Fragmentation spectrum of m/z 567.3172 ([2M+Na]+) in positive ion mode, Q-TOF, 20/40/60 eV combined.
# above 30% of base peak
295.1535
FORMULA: C15H20N4O
